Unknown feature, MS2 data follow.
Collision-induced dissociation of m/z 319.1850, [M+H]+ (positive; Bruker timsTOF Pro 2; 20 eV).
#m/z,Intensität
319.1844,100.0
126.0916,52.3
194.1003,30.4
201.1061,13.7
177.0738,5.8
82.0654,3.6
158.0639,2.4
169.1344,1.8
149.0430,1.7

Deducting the [M+H]+ adduct from the precursor gives 319.1850 - 1.0073 = 318.1777 Da.
Taking C18H26N2OS from the 26 candidates at 10 ppm (+3.6 ppm error, RDBE 7).
Key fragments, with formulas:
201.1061 C9H17N2OS+, loss of C9H10
194.1003 C11H16NS+, loss of C7H11NO
177.0738 C11H13S+, loss of C7H14N2O
126.0916 C7H12NO+, loss of C11H15NS
82.0654 C5H8N+, loss of C13H19NOS
Cleaved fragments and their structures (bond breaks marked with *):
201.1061 *SCCN(*)C(=O)CC1CCNCC1
194.1003 *N1CCSC(C)C1c1ccccc1
177.0738 *CCSC(C)C(*)c1ccccc1
126.0916 *C(=O)CC1CCNCC1
Conclusion: 1-(2-methyl-3-phenylthiomorpholin-4-yl)-2-(piperidin-4-yl)ethan-1-one, C18H26N2OS, CC1SCCN(C(=O)CC2CCNCC2)C1c1ccccc1.
